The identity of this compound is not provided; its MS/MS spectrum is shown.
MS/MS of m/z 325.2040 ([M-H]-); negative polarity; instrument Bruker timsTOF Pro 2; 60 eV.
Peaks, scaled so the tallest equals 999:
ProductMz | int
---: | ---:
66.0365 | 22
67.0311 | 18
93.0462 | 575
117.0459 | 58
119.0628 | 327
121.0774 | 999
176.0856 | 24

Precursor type [M-H]-; M(neutral) = 325.2040 + 1.0073 = 326.2113 Da.
Within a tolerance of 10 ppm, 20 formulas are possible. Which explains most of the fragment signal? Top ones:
C16H27FN4O2 -1.6 ppm, 100%
C19H26N4O +1.9 ppm, 100%
C17H31N2O2P -3.2 ppm, 100%
C12H23FN10 +6.6 ppm, 100%
C16H30N4OS -8.4 ppm, 100%
Coverage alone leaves C19H26N4O and C12H23FN10 tied. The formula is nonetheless C19H26N4O (+1.9 ppm, RDBE 9).
Explaining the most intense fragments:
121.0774 C7H9N2-, loss of C12H16N2O
119.0628 C7H7N2-, loss of C12H18N2O
117.0459 C7H5N2-, loss of C12H20N2O
93.0462 C5H5N2-, loss of C14H20N2O
Product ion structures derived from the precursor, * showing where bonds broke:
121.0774 *c1n[nH]c2c1CCCC2
119.0628 *c1n[nH]c2c1CCCC2
Taken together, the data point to N-{2-amino-2-[4-(propan-2-yl)phenyl]ethyl}-4,5,6,7-tetrahydro-1H-indazole-3-carboxamide (C19H26N4O; c1(C(=O)NCC(N)c2ccc(C(C)C)cc2)n[nH]c2c1CCCC2).
